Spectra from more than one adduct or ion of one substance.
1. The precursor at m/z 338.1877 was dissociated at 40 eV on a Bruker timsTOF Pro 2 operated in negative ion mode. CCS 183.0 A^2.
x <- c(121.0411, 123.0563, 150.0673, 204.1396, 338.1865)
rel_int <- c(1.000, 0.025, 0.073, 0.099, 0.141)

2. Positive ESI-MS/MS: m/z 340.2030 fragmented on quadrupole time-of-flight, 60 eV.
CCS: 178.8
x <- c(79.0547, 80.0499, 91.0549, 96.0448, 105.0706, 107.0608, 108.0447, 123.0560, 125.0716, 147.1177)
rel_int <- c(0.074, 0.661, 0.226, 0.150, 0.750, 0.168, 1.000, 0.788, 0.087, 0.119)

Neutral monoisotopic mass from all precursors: 339.1950 from 338.1877 as [M-H]-, 339.1957 from 340.2030 as [M+H]+.
Question: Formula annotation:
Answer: C20H25N3O2
Question: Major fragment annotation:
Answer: from the [M+H]+ precursor, 123.0560 C6H7N2O+, 108.0447 C6H6NO+, 105.0706 C8H9+, 91.0549 C7H7+, 80.0499 C5H6N+
Question: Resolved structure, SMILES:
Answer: CC(C)Cc1ccc(CCC(=O)N2CCc3nc[nH]c(=O)c3C2)cc1
